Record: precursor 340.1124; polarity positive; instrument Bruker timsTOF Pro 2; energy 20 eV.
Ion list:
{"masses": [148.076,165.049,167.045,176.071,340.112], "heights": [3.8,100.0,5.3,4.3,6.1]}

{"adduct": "[M+H]+", "formula": "C18H17N3O2S", "smiles": "Cc1cccc2sc(NC(=O)CNC(=O)Cc3ccccc3)nc12"}
